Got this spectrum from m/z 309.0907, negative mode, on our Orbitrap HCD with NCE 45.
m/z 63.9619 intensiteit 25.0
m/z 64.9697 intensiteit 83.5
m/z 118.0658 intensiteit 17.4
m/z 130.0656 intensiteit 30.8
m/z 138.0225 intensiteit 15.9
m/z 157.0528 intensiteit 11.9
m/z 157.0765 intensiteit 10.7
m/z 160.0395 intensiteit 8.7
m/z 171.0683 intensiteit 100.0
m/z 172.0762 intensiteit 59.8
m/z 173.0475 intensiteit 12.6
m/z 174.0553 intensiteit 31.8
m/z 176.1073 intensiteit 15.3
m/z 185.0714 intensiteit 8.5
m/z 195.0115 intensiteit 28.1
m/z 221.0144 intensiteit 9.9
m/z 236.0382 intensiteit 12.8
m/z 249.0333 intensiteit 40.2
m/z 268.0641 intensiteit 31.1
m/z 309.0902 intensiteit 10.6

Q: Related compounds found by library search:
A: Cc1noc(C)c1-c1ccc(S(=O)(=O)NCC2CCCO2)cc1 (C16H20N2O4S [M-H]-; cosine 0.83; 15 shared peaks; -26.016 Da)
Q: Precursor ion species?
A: [M-H]-
Q: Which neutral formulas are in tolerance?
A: C9H19ClN6O2S (+0.3 ppm), C14H18N2O4S (-2.4 ppm), C14H21ClF2OS (+3.2 ppm), C20H13F3 (+3.4 ppm), C13H16FN4O2P (-4.9 ppm); 28 CHNOPSFCl formulas within 5 ppm
Q: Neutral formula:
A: C14H18N2O4S
Q: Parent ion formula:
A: C14H17N2O4S-
Q: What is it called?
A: 4-(3,5-DIMETHYL-1,2-OXAZOL-4-YL)-N-(2-METHOXYETHYL)BENZENE-1-SULFONAMIDE
Q: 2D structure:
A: COCCNS(=O)(=O)c1ccc(-c2c(C)noc2C)cc1
